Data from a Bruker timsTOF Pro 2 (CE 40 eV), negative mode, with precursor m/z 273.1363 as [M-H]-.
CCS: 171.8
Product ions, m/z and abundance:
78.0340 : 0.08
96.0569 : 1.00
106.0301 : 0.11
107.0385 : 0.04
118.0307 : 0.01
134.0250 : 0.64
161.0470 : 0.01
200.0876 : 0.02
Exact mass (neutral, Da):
274.1430
Best-matching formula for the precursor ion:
C14H17N4O2-
Assigned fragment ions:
134.0250 C7H4NO2-, 106.0301 C6H4NO-, 96.0569 C4H6N3-, 78.0340 C5H4N-
Write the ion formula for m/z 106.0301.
C6H4NO-
What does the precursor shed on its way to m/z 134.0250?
C7H13N3
Q: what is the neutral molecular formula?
C14H18N4O2
How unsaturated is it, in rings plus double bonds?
8
Anyone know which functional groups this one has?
amide, methoxy, benzene ring
Propose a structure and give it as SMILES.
COc1ccc(NC(=O)CCn2nc(C)nc2C)cc1
